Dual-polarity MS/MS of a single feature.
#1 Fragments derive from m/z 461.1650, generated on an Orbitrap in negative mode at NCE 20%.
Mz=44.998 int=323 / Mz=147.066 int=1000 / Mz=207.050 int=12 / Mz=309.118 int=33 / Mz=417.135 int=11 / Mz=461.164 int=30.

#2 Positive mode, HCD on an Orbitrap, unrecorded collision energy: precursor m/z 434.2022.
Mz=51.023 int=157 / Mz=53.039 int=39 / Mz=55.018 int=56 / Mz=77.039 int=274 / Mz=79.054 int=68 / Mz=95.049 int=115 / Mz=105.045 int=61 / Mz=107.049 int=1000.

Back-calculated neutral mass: 416.1668 from 461.1650 as [M+HCOO]-; 416.1684 from 434.2022 as [M+NH4]+.
Which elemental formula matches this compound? C19H28O10
Q: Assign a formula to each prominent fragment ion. from the [M+HCOO]- precursor, 147.066 C6H11O4-; 44.998 CHO2-
Structure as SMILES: CCC(C)(O)C(O)C(=O)OCc1ccc(OC2OC(CO)C(O)C(O)C2O)cc1
